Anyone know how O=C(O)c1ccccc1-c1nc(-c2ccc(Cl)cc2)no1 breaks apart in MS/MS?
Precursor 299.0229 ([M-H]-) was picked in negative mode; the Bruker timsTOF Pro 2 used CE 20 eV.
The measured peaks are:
mz,intensity
255.034,100
118.030,15
219.055,8
CCS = 172.1
